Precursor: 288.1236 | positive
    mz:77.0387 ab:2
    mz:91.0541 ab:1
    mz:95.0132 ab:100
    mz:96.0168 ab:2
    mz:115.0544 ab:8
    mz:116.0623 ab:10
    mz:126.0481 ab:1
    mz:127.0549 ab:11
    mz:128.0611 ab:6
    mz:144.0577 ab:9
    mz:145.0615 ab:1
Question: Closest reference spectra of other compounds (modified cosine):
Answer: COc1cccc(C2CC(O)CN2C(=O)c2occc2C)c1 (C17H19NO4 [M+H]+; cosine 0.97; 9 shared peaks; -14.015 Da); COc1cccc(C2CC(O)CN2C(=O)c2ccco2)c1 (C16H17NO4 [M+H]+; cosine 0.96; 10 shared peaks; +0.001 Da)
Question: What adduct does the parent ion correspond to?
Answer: [M+H]+
Question: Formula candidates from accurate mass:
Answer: C16H17NO4 (+2.0 ppm), C11H17F4NO3 (+6.5 ppm), C14H14FN5O (-6.7 ppm), C6H19Cl2N9 (+7.9 ppm); 30 CHNOPSFCl formulas within 10 ppm
Question: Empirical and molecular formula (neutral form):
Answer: C16H17NO4
Question: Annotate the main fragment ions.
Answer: 127.0549 C10H7+; 116.0623 C9H8+; 95.0132 C5H3O2+
Question: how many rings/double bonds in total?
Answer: 9
Question: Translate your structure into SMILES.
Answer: COc1cccc(C2CC(O)CN2C(=O)c2ccoc2)c1
Question: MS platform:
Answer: Bruker timsTOF Pro 2
Question: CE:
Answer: 60 eV
Question: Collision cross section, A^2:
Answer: 163.7
